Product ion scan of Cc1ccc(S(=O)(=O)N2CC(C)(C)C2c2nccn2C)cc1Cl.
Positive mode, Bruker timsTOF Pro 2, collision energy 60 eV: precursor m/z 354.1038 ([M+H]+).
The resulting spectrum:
• 83.0610:0.04
• 89.0393:0.05
• 94.0656:0.03
• 95.0622:0.04
• 96.0686:0.02
• 99.0000:0.03
• 107.0613:0.06
• 121.0769:0.05
• 122.0844:0.12
• 125.0161:0.26
• 137.1080:1.00
